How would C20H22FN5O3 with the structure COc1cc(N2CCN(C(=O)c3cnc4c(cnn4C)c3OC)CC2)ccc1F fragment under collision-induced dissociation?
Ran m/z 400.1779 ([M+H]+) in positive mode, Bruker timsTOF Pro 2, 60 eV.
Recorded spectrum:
{190.0619(1.00)|175.0384(0.44)|174.0304(0.08)|162.0671(0.04)|160.0517(0.09)|152.0514(0.04) (C8H7FNO+)|147.0433(0.13)|132.0562(0.41) (C7H6N3+)|120.0322(0.04)|105.0454(0.04)}
CCS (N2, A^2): 200.0
